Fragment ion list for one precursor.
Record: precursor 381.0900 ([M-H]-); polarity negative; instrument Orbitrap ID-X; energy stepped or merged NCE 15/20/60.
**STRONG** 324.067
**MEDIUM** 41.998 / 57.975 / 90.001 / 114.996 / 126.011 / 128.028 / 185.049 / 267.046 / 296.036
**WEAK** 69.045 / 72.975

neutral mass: 382.0979
precursor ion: C15H18ClN6O2S-
formula: C15H19ClN6O2S
rdbe: 9
smiles: CCn1c(CNc2cccc(Cl)c2)nnc1SCC(=O)NC(=O)NC
